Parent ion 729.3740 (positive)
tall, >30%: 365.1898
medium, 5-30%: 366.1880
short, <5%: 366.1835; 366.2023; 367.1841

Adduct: [2M+H]+
Formula: C19H28N2O3S
Instrument: Bruker timsTOF Pro 2
Collision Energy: 20 eV
Ccs: 275.2
